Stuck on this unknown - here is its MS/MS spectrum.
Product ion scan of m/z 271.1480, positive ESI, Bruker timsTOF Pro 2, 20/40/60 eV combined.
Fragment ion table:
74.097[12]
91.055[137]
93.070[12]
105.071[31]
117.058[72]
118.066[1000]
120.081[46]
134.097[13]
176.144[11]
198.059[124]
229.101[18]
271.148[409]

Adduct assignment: [M+H]+. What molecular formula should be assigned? C13H22N2O2S. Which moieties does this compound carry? tertiary amine, sulfonamide, benzene ring. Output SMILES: CC(C)N(C)Cc1ccccc1CNS(C)(=O)=O.
